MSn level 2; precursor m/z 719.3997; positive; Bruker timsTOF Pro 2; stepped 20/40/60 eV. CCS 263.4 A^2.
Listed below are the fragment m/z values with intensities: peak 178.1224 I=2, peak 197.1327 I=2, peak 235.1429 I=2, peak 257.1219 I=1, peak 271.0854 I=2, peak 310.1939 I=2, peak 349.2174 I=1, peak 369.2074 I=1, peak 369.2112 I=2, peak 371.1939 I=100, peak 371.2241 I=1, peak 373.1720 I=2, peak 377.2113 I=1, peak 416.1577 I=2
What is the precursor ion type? [2M+Na]+
Formula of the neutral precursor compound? C19H28N2O4
Any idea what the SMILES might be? c1ccc(C2CCCN2C(=O)CNC2(CO)CCOCC2)cc1OC
